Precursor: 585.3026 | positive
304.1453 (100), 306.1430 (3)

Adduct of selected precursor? [2M+Na]+
Assigned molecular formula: C14H23N3OS
Which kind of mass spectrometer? Bruker timsTOF Pro 2
Energy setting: 20/40/60 eV combined
CCS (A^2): 236.4
